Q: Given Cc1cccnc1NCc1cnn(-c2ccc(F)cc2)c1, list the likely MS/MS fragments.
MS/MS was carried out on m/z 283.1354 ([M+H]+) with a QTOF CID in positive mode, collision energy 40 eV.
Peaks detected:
5-30% at m/z 92.0506 [C6H6N+]	122.0411	135.0490	146.0408 [C9H5FN+]	148.0565	155.0612 [C10H7N2+].
above 30% of base peak at m/z 121.0771 [C7H9N2+]	175.0676 [C10H8FN2+].
Ion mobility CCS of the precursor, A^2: 169.2
